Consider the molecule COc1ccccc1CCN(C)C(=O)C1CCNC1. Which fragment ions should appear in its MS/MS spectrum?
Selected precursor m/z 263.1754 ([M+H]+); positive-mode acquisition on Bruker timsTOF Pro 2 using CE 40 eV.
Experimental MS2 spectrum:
70.067 4
77.040 3
79.056 6
98.061 8
103.055 7
105.071 36
120.058 5
135.081 100
166.124 2
234.150 2
Ion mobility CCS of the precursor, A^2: 160.2
